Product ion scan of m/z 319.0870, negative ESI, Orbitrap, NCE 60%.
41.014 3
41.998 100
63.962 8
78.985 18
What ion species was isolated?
[M-H]-
What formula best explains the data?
C14H16N4O3S
Fragment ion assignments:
78.985 CH3O2S-; 63.962 O2S-; 41.998 CNO-
Groups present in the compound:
sulfone; guanidine; benzene ring
Report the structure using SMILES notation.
Cc1cc(-n2cccc2)c(S(C)(=O)=O)cc1C(=O)N=C(N)N
Name:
Eniporide
